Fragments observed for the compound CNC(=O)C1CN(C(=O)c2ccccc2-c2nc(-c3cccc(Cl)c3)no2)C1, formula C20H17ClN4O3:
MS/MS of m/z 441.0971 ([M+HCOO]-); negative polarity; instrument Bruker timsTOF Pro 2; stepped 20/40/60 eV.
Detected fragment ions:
m [5–30 %]:
320.0600 [C18H11ClN3O-]; 310.0397 [C16H9ClN3O2-]; 255.0343 [C14H8ClN2O-]; 118.0299 [C7H4NO-]; 115.0295 [C7H3N2-]
s [> 30 %]:
395.0919 [C20H16ClN4O3-]; 240.0780 [C13H10N3O2-]; 183.0577
